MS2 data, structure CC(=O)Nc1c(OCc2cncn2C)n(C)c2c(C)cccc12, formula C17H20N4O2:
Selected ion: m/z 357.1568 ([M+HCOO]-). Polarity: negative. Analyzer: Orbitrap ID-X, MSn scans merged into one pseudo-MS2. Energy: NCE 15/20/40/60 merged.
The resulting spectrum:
big peaks | 44.9977 145.0771 201.0670 216.0904 311.1517
mid-size peaks | 116.0506
small peaks | 130.0536
